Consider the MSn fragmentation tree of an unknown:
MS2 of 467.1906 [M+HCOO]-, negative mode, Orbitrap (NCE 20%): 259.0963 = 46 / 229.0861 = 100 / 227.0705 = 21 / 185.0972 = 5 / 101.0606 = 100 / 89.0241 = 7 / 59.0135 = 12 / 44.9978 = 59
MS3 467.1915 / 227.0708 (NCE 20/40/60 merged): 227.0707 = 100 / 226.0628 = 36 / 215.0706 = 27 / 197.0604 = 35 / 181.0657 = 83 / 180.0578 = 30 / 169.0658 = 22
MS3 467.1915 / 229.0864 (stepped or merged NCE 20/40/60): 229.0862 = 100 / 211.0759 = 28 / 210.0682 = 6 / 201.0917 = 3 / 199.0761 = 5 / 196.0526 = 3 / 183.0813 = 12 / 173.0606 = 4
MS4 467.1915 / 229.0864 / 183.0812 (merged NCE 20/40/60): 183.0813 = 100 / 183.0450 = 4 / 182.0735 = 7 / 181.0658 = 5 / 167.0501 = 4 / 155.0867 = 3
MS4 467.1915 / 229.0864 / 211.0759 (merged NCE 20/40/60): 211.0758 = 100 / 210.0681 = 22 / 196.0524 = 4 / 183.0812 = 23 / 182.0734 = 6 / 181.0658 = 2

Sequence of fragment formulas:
C23H31O10-, minus C9H18O7 gives C14H13O3-, minus CH2O2 gives C13H11O-
C23H31O10-, minus C9H18O7 gives C14H13O3-, minus H2O gives C14H11O2-
{"formula": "C22H30O8", "class": "Prenol lipids / Terpene lactones", "np_class": "Terpenoids > Sesquiterpenoids", "smiles": "C=C1C(=O)OC2C=C(CO)CCC=C(CO)C(OC(C)=O)C(OC(=O)C(C)CC)C12"}
